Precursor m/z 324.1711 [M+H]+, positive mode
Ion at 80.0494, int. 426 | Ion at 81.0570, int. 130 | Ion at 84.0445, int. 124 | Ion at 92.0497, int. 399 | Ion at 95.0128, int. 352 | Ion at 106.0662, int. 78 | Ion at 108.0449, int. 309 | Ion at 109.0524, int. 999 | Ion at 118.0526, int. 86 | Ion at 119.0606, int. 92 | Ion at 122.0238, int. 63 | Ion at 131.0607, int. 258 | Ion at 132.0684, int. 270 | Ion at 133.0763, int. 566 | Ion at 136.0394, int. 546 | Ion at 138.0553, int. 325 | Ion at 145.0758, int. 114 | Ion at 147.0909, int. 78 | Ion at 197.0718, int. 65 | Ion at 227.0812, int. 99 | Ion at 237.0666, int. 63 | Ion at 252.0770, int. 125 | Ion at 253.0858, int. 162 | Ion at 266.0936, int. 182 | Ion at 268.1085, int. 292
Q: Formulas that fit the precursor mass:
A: C10H23FN7O2P (+1.0 ppm), C19H21N3O2 (+1.4 ppm), C9H22FN9OS (-4.3 ppm); 28 CHNOPSFCl formulas within 10 ppm
Q: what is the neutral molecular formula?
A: C19H21N3O2
Q: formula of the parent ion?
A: C19H22N3O2+
Q: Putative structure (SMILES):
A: Cn1cc(C(=O)N2CCN(CC3CC3)c3ccccc32)ccc1=O
Q: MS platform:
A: Bruker timsTOF Pro 2
Q: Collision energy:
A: 60 eV
Q: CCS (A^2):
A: 180.9
